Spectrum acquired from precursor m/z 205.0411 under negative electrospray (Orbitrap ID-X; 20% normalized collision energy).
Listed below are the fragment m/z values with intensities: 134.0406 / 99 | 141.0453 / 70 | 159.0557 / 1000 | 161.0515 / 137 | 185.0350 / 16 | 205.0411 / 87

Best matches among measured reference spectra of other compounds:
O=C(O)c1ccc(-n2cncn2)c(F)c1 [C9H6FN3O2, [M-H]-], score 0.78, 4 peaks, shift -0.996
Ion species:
[M-H]-
Theoretical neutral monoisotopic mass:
206.0492
Give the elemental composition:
C10H7FN2O2
Elucidated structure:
c1ccnn1-c1ccc(C(=O)O)cc1F
